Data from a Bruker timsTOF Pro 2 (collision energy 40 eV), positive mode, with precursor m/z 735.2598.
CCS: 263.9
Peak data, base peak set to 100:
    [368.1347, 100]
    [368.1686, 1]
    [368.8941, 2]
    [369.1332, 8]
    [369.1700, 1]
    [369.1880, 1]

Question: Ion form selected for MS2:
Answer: [2M+H]+
Question: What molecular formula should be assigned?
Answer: C16H16F3N5O2
